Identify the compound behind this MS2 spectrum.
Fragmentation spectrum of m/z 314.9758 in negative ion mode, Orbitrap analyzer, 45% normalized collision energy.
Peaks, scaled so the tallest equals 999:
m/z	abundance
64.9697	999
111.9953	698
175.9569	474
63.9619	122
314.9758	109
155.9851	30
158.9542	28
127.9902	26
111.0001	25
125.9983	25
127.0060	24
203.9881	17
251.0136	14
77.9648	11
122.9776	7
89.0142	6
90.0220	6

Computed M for [M-H]-: 314.9758 + 1.0073 = 315.9831
Elemental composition C12H10Cl2N2O2S (-2.9 ppm, RDBE 8), picked from 45 formulas within 5 ppm.
Interpreting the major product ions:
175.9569 C5H3ClNO2S-, loss of C7H6ClN
111.9953 C5H3ClN-, loss of C7H6ClNO2S
64.9697 HO2S-, loss of C12H8Cl2N2
63.9619 O2S-, loss of C12H9Cl2N2
Everything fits 6-chloro-N-(4-chlorobenzyl)-3-pyridinesulfonamide, C12H10Cl2N2O2S, SMILES c1(S(=O)(=O)NCc2ccc(Cl)cc2)ccc(Cl)nc1.
